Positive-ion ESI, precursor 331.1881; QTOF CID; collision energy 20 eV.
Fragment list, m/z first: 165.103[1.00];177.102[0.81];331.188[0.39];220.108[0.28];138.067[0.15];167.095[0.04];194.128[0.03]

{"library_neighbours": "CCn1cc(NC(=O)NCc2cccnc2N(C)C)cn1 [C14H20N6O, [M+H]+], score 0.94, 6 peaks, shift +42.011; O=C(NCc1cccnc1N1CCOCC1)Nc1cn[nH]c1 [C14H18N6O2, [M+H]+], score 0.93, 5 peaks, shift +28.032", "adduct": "[M+H]+", "neutral_mass": "330.1804", "formula": "C16H22N6O2", "smiles": "CCn1cc(NC(=O)NCc2cccnc2N2CCOCC2)cn1", "name": "3-(1-ethyl-1H-pyrazol-4-yl)-1-{[2-(morpholin-4-yl)pyridin-3-yl]methyl}urea"}
